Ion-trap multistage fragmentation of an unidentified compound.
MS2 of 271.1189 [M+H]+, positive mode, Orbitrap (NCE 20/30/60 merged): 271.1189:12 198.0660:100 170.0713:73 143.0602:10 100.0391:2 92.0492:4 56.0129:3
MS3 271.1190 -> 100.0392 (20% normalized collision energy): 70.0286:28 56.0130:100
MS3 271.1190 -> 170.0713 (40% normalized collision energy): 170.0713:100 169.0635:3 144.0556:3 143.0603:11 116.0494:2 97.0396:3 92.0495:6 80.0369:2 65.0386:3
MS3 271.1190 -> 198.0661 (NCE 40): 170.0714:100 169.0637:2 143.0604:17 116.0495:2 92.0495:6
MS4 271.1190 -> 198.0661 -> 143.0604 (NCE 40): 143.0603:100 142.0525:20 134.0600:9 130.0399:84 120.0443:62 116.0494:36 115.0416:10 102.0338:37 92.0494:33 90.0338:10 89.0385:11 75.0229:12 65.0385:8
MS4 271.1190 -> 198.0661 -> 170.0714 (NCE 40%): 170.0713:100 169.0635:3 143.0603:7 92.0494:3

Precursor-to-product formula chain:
C14H15N4O2+ -(C10H9N3)-> C4H6NO2+
C14H15N4O2+ -(C4H7NO2)-> C10H8N3+
C14H15N4O2+ -(C3H7NO)-> C11H8N3O+ -(C2HNO)-> C9H7N2+
C14H15N4O2+ -(C3H7NO)-> C11H8N3O+ -(CO)-> C10H8N3+
{"formula": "C14H14N4O2", "smiles": "O=C(c1cccc(Nc2ncccn2)c1)N1CC(O)C1"}
